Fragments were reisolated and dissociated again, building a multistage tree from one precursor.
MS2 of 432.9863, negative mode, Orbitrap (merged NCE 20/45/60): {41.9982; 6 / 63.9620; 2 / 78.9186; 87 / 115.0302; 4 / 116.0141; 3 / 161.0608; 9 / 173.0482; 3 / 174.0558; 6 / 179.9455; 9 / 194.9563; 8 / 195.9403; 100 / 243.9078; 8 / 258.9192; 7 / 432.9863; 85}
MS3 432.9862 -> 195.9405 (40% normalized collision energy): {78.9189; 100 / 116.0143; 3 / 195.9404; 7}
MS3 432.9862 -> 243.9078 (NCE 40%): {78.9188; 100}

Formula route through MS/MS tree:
C18H14BrN2O4S- -(C11H11NO2)-> C7H3BrNO2S-
Q: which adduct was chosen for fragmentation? [M-H]-. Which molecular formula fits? C18H15BrN2O4S. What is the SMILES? COc1cccc(C2(C(=O)NS(=O)(=O)c3cc(Br)cc(C#N)c3)CC2)c1.
